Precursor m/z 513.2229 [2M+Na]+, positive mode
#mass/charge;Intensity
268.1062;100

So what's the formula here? C13H15N3O2
Instrument: Bruker timsTOF Pro 2
CE: 20/40/60 eV combined
CCS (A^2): 212.0
